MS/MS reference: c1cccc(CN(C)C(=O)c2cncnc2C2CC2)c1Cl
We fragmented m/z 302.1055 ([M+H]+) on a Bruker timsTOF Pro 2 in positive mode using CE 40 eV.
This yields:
# above 30% of base peak
125.0158 162.0667
# 5-30%
119.0609 121.0764 147.0562 148.0525 149.0716 176.0823
Collision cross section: 166.5
